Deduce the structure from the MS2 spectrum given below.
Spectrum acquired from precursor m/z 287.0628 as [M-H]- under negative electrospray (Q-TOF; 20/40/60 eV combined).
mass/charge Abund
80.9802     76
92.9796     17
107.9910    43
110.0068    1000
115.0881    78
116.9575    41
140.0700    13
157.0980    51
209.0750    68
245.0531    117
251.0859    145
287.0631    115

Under [M-H]-, neutral M equals 287.0628 + 1.0073 = 288.0701 Da.
Even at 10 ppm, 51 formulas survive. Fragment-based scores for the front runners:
C12H17ClN2O2S +0.5 ppm, 99%
C9H15ClF2N2O4 +4.3 ppm, 99%
C7H12ClF3N6O -4.3 ppm, 98%
C10H16N4O2S2 -4.8 ppm, 91%
Fragment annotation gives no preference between C12H17ClN2O2S and C9H15ClF2N2O4; C12H17ClN2O2S is the formula (+0.5 ppm, RDBE 5).
So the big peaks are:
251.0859 C12H15N2O2S-, loss of hydrogen chloride (ClH)
245.0531 C10H14ClN2OS-, loss of ketene (C2H2O)
209.0750 C10H13N2OS-, loss of C2H3ClO
157.0980 C7H13N2O2-, loss of C5H3ClS
115.0881 C5H11N2O-, loss of C7H5ClOS
110.0068 C5H4NS-, loss of C7H12ClNO2
80.9802 C4HS-, loss of C8H15ClN2O2
Bond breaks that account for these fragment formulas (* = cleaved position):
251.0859 *c1ccc(CNC(=O)C(NC(C)=O)C(C)C)s1
245.0531 *NC(C(=O)NCc1ccc(Cl)s1)C(C)C
209.0750 *NC(C(=O)NCc1ccc(*)s1)C(C)C
157.0980 *NC(=O)C(NC(C)=O)C(C)C
Output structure CC(=O)NC(C(=O)NCc1ccc(Cl)s1)C(C)C, formula C12H17ClN2O2S.
